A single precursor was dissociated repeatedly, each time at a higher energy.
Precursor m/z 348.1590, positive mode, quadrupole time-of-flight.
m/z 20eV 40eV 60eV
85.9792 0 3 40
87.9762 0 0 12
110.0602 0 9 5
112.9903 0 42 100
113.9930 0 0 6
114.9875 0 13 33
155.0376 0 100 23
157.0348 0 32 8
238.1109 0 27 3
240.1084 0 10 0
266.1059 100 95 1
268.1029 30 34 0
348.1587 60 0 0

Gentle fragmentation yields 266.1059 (C13H17ClN3O+) as the main ion, while stronger fragmentation makes 112.9903 (C4H2ClN2+) the main ion.
ADDUCT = [M+H]+
FRAGMENTS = 266.1059 C13H17ClN3O+, 238.1109 C12H17ClN3+, 155.0376 C7H8ClN2+, 112.9903 C4H2ClN2+
FORMULA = C17H22ClN5O
SMILES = Cc1cnn(CC2CCCN2C(=O)c2nc(C(C)C)ncc2Cl)c1
